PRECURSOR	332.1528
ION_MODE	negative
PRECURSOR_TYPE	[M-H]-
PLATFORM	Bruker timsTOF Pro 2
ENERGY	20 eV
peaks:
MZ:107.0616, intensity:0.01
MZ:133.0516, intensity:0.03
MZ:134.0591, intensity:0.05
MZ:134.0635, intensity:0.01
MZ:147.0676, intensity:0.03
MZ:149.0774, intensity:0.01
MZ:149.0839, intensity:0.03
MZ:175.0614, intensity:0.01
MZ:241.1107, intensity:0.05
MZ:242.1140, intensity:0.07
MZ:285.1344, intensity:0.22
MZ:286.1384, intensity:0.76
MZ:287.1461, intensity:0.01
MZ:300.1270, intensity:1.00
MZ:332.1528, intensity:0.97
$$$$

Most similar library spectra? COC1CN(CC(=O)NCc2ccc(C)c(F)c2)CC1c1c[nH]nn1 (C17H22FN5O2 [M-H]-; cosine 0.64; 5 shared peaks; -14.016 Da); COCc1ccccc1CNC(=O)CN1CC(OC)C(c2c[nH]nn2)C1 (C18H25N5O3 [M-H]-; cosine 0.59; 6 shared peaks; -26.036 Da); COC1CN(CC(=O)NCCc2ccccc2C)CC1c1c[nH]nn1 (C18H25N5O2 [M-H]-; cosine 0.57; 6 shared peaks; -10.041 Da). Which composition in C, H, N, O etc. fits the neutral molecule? C16H20FN5O2. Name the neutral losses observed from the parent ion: CH4O (methanol) to 300.1270. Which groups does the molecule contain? amide; methoxy; tertiary amine; benzene ring; pyrrolidine; aryl fluoride. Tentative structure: COC1CN(CC(=O)NCc2ccccc2F)CC1c1c[nH]nn1.
